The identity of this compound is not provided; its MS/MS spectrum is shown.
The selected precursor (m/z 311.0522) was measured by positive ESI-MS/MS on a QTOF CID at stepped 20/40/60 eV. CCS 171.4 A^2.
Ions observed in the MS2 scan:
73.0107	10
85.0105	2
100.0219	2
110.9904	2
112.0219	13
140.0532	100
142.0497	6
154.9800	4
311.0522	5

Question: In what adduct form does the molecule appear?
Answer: [M+H]+
Question: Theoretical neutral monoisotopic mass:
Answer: 310.0446
Question: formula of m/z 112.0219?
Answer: C5H6NS+
Question: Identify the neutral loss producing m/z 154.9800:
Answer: C7H12N2S
Question: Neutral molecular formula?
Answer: C13H14N2O3S2
Question: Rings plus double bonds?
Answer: 8
Question: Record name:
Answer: 5-{[1-(5-methyl-1,3-thiazol-2-yl)propyl]carbamoyl}thiophene-2-carboxylic acid
Question: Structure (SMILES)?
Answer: CCC(NC(=O)c1ccc(C(=O)O)s1)c1ncc(C)s1
